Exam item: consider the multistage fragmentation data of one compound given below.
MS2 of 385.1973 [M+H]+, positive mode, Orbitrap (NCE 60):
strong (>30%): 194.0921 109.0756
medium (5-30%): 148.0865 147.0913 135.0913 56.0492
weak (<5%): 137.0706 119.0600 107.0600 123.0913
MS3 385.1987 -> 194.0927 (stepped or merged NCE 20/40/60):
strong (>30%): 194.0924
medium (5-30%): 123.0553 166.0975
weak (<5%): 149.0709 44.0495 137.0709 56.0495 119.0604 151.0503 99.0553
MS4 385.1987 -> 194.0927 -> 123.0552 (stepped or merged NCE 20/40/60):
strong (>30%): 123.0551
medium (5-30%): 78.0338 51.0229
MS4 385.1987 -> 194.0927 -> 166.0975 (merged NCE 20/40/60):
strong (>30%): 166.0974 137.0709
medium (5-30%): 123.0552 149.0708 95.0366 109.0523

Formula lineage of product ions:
C19H25N6O3+ -(C10H13N3O)-> C9H12N3O2+ -(C3H5NO)-> C6H7N2O+
C19H25N6O3+ -(C10H13N3O)-> C9H12N3O2+ -(CO)-> C8H12N3O+
What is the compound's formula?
C19H24N6O3
What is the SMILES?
Cc1c(C2OCCC2NC(=O)c2cc(N3CCNC(=O)C3)ccn2)cnn1C
